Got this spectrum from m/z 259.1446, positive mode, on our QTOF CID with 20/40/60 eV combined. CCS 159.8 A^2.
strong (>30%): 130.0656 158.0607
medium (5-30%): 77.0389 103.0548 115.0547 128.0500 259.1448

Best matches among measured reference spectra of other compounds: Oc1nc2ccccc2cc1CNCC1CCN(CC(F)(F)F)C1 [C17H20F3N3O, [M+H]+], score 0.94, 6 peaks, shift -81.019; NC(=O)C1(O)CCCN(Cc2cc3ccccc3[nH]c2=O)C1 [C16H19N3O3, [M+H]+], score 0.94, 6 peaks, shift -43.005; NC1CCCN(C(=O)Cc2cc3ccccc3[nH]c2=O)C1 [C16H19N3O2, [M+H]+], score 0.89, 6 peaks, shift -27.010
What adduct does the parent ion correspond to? [M+H]+
Formula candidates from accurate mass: C8H18N8S (-0.7 ppm), C6H20FN6O2P (+1.5 ppm), C15H18N2O2 (+1.9 ppm), C12H19FN2O3 (-2.5 ppm), C13H23O3P (-4.5 ppm); 13 CHNOPSFCl formulas within 10 ppm
Give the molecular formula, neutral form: C15H18N2O2
Fragmentation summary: 158.0607 C10H8NO+; 130.0656 C9H8N+; 128.0500 C9H6N+; 77.0389 C6H5+
Identify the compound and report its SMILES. Oc1nc2ccccc2cc1CNC1CCCOC1
